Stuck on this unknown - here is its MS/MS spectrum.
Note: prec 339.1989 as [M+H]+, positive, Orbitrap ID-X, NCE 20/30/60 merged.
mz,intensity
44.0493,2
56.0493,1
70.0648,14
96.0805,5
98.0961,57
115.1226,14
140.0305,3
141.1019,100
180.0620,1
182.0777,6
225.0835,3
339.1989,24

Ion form [M+H]+; neutral M computed as 339.1989 - 1.0073 = 338.1916.
formula_candidates=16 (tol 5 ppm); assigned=C17H24F2N4O; error=-0.6 ppm; rdbe=7
Taking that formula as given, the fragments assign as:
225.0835 C11H11F2N2O+, loss of C6H14N2
182.0777 C10H10F2N+, loss of C7H15N3O
141.1019 C7H13N2O+, loss of C10H12F2N2
140.0305 C7H4F2N+, loss of C10H21N3O
115.1226 C6H15N2+, loss of C11H10F2N2O
98.0961 C6H12N+, loss of C11H13F2N3O
96.0805 C6H10N+, loss of C11H15F2N3O
70.0648 C4H8N+, loss of C13H17F2N3O; pyrrolinium (proline/pyrrolidine immonium)
ID: c1(F)cc(F)ccc1N1CCC(NC(=O)NCC2CCCN2C)C1  FORMULA: C17H24F2N4O
Record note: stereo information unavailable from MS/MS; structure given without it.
